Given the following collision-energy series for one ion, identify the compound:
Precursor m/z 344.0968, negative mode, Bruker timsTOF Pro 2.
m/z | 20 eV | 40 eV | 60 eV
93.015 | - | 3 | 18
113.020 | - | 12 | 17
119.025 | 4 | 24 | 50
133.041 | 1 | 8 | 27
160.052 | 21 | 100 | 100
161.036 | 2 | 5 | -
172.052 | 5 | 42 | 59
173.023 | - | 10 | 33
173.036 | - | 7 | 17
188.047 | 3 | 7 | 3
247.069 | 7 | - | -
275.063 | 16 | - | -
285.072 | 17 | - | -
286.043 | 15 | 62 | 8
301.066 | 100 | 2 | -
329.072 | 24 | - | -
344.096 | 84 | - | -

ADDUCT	[M-H]-
FRAGMENTS	329.072 C15H9F2N5O2-, 172.052 C9H6N3O-, 160.052 C8H6N3O-, 113.020 C6H3F2-, 93.015 C6H2F-
FORMULA	C16H13F2N5O2
SMILES	COc1ccc(NC(=O)c2ccc(F)c(F)c2)cc1-n1nnnc1C
